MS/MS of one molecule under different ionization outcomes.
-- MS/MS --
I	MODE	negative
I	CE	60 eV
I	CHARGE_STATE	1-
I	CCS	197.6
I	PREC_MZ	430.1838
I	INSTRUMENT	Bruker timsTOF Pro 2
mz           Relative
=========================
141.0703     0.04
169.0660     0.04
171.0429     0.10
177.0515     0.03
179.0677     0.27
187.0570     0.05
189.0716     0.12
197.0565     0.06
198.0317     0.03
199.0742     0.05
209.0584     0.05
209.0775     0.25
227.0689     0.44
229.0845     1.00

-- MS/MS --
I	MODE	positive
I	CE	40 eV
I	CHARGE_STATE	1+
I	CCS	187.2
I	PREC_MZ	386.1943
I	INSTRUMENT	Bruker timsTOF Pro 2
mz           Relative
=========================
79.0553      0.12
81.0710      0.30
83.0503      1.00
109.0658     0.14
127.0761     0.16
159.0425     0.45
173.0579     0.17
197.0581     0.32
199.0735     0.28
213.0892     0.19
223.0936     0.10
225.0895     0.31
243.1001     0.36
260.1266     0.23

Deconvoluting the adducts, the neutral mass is 385.1856 from 430.1838 as [M+HCOO]-; 385.1870 from 386.1943 as [M+H]+.
FORMULA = C20H26F3NO3
FRAGMENTS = from the [M+H]+ precursor, 243.1001 C13H14F3O+, 225.0895 C13H12F3+, 197.0581 C11H8F3+, 159.0425 C8H6F3+, 83.0503 C5H7O+
SMILES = O=C(CCC1CCOC1)NCC1(c2cccc(C(F)(F)F)c2)CCOCC1
